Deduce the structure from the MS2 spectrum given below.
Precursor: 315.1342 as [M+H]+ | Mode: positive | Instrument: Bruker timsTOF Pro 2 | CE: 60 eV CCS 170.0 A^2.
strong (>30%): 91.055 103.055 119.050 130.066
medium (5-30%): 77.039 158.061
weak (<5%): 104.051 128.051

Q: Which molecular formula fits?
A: C17H18N2O4
Q: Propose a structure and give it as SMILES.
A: Cc1ccc(-c2ocnc2C(=O)N2CCC(C)(C(=O)O)C2)cc1
Q: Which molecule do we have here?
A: 3-methyl-1-[5-(4-methylphenyl)-1,3-oxazole-4-carbonyl]pyrrolidine-3-carboxylic acid
